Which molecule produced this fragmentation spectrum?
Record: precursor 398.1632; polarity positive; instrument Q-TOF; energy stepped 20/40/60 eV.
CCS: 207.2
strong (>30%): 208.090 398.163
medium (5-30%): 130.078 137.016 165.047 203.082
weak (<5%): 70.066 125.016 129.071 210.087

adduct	[M+H]+
precursor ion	C22H25ClN3O2+
fragments	208.090 C12H15ClN+, 165.047 C10H10Cl+, 137.016 C8H6Cl+
diagnostic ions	125.016 = chlorobenzyl
formula	C22H24ClN3O2
smiles	CCn1c(CN2CCC(c3ccc(Cl)cc3)CC2)nc2cc(C(=O)O)ccc21
